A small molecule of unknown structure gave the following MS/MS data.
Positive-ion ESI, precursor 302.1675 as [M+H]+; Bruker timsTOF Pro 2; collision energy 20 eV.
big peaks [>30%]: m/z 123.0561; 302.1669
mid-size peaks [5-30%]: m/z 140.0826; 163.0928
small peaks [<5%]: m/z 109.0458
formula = C17H20FN3O
smiles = Cc1[nH]nc(C(=O)NC2CCC(c3cccc(F)c3)C2)c1C
